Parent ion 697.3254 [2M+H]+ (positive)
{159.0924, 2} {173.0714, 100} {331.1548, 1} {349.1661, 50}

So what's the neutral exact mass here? 348.1586. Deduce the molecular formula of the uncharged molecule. C20H20N4O2. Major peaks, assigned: 349.1661 C20H21N4O2+; 173.0714 C10H9N2O+. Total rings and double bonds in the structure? 13. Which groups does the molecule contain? amide, lactam, benzene ring, imidazole. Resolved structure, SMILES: Cc1nc2cc(C(=O)Nc3ccccc3N3CCCC3=O)ccc2n1C. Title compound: 1,2-dimethyl-N-[2-(2-oxopyrrolidin-1-yl)phenyl]-1H-1,3-benzodiazole-5-carboxamide. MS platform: Bruker timsTOF Pro 2. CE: 40 eV. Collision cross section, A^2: 247.3.
